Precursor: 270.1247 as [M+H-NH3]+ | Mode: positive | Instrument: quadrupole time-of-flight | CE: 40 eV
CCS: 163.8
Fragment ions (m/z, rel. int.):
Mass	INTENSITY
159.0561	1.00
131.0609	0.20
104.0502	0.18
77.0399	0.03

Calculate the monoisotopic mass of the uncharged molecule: 286.1430. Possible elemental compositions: C7H20ClFN8O (+2.5 ppm), C14H23ClN2O2 (-2.9 ppm), C15H18N4O2 (+3.5 ppm), C12H22ClF3N2 (+5.6 ppm); 22 CHNOPSFCl formulas within 10 ppm. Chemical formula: C15H18N4O2. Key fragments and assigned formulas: 159.0561 C9H7N2O+; 131.0609 C8H7N2+; 77.0399 C6H5+. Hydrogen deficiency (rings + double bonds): 9. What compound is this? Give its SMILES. Cc1cc(C(=O)N2CCCCC2C(N)=O)c2n[nH]cc2c1.
